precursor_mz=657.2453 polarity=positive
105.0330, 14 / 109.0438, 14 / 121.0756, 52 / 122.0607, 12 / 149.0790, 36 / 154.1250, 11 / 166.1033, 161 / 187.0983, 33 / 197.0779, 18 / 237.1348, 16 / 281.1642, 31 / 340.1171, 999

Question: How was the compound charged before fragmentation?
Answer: [2M+Na]+
Question: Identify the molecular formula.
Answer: C18H15N5O
Question: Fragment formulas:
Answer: 340.1171 C18H15N5NaO+
Question: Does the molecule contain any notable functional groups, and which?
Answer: amide, benzene ring, pyrimidine
Question: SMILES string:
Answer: CC(NC(=O)c1ccccc1)c1nc2c3ccccc3ncn2n1
Question: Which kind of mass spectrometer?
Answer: Bruker timsTOF Pro 2
Question: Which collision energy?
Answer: 60 eV
Question: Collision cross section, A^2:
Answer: 243.5
